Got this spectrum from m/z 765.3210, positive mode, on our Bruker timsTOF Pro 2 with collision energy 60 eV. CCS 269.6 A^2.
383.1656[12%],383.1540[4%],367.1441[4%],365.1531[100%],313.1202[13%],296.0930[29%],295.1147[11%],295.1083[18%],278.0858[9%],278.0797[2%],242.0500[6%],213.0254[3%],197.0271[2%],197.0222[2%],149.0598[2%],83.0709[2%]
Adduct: [2M+H]+
Formula: C18H26N2O5S
Fragments: 365.1531 C18H25N2O4S+; 313.1202 C14H21N2O4S+
Groups: carboxylic acid; amide; sulfonamide; benzene ring; piperidine
Smiles: Cc1ccc(S(=O)(=O)N2CCCC(NC(=O)C(C)C)C2)c(C)c1C(=O)O
